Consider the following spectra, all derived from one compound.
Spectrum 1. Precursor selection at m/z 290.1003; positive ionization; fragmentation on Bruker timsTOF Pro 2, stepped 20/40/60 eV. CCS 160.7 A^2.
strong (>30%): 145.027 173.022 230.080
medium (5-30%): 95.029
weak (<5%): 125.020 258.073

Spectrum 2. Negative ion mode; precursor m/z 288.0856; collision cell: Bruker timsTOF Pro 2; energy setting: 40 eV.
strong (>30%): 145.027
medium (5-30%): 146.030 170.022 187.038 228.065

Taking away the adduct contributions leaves 289.0930 from 290.1003 as [M+H]+; 289.0929 from 288.0856 as [M-H]-.
Formula	C13H14F3NO3
Fragments	from the [M+H]+ precursor, 258.073 C12H11F3NO2+, 230.080 C13H12NO3+, 145.027 C7H4F3+
Smiles	COC(=O)C(C)(C)NC(=O)c1ccc(C(F)(F)F)cc1
